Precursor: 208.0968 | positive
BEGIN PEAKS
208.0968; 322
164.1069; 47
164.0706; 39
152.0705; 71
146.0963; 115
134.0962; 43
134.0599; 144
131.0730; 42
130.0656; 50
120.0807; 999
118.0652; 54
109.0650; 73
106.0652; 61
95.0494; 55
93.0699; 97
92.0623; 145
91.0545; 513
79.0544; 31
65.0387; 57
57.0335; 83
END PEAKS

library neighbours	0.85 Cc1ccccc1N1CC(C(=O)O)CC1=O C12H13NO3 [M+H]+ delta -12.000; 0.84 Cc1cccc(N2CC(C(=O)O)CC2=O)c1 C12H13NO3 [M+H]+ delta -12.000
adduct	[M+H]+
formula	C11H13NO3
fragments	146.0963 C10H12N+; 134.0599 C8H8NO+; 120.0807 C8H10N+; 92.0623 C7H8+; 91.0545 C7H7+
class	Toluenes
name	Toloxatone
smiles	Cc1cccc(N2CC(CO)OC2=O)c1
instrument	Orbitrap ID-X
collision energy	NCE 20/30/60 merged
